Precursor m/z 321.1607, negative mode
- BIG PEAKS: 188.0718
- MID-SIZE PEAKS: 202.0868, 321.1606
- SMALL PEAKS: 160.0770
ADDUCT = [M-H]-
NEUTRAL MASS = 322.1681
FORMULA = C20H22N2O2
FRAGMENTS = 202.0868 C12H12NO2-, 188.0718 C11H10NO2-, 160.0770 C10H10NO-
SMILES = c1(C)ccccc1NC(=O)C1CC(=O)N(c2cccc(C)c2C)C1
INSTRUMENT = Bruker timsTOF Pro 2
COLLISION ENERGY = 20 eV
CCS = 197.3
